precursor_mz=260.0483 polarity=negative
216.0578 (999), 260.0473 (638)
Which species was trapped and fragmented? [M-H]-
Formulas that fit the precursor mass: C14H12ClNO2 (-0.3 ppm), C6H14Cl2FN5O (-1.4 ppm), C10H13FNO4P (-4.0 ppm); 16 CHNOPSFCl formulas within 5 ppm
Which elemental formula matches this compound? C14H12ClNO2
Q: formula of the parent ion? C14H11ClNO2-
Compound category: Benzene and substituted derivatives / Benzoic acids and derivatives
Give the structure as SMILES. Cc1c(Cl)cccc1Nc1ccccc1C(=O)O
Any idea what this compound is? tolfenamic acid
Which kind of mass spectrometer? Orbitrap ID-X
Which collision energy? stepped or merged NCE 20/30/60
